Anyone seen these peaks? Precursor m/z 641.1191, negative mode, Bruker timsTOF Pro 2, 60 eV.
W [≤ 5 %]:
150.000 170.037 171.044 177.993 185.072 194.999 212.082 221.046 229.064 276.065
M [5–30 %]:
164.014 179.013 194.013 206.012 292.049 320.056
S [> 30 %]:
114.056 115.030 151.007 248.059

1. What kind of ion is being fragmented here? [2M-H]-
2. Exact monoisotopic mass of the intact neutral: 321.0629
3. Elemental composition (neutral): C13H12ClN5O3
4. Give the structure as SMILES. O=C(O)C1CCN(C(=O)c2ccc(-n3cnnn3)cc2Cl)C1
